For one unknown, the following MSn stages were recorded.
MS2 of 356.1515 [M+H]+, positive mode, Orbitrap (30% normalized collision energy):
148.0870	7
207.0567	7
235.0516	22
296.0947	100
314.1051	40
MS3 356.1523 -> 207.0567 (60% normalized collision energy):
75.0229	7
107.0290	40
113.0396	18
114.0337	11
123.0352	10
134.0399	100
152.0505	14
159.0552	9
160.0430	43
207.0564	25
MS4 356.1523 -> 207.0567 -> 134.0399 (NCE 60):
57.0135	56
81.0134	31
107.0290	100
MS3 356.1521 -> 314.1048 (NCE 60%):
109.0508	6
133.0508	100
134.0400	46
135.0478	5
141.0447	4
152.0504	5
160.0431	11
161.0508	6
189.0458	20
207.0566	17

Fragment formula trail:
C18H19FN5O2+ -(C3H6)-> C15H13FN5O2+
FORMULA: C18H18FN5O2
SMILES: CC(C)N(C(=O)c1nn(-c2ccc(F)cc2)ccc1=O)c1cnn(C)c1
